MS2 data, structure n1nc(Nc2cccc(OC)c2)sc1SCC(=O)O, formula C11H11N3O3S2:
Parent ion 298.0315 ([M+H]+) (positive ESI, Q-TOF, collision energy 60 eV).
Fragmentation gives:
peak_list <- data.frame(peak_mz = c(77.040, 91.042, 92.027, 95.050, 107.050, 118.053, 138.025, 166.020),
  intensity = c(100, 36, 76, 39, 38, 44, 49, 76))
